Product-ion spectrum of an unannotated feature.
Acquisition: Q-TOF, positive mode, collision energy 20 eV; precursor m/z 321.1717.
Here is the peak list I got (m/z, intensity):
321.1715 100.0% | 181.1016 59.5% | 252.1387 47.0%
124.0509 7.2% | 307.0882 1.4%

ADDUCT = [M+H]+
FORMULA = C19H20N4O
SMILES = Cc1cccc(-c2cccc(CNC(=O)CCn3cncn3)c2)c1
